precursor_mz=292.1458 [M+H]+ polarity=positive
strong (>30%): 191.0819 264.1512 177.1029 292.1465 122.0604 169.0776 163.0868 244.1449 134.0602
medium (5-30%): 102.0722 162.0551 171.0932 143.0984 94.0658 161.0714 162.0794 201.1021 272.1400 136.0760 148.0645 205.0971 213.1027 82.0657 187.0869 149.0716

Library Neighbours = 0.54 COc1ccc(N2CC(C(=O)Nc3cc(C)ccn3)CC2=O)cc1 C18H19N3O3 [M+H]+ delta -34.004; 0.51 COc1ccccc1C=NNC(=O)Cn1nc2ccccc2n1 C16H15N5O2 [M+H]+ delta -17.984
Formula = C15H18FN3O2
Fragments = 264.1512 C14H19FN3O+, 244.1449 C14H18N3O+, 191.0819 C10H11N2O2+, 163.0868 C9H11N2O+, 122.0604 C7H8NO+
Smiles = CNCC1CC(F)CN1C(=O)c1cc2nc(C)ccc2o1
Instrument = Bruker timsTOF Pro 2
Collision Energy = 40 eV
Ccs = 163.7
